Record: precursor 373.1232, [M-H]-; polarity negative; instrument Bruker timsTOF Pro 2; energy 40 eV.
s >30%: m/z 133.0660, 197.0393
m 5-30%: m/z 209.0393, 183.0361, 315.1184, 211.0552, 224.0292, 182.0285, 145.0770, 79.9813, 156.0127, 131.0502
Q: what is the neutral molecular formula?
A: C19H22N2O4S
Q: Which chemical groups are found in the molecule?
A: amide, sulfonamide, benzene ring
Q: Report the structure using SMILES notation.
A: c1ccc(C(C)NC(=O)COc2ccc3c(c2)CCC3)cc1S(N)(=O)=O
Q: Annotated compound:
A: 2-(2,3-dihydro-1H-inden-5-yloxy)-N-[1-(3-sulfamoylphenyl)ethyl]acetamide
